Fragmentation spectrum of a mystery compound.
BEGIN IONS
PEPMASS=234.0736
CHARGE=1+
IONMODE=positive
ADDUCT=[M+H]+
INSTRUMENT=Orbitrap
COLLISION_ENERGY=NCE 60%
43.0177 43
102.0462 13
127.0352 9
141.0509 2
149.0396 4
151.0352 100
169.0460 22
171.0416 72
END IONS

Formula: C10H10F3NO2
Smiles: c1ccc(C(F)(F)F)cc1C(C)(N)C(=O)O
Name: 2-amino-2-[3-(trifluoromethyl)phenyl]propanoic acid
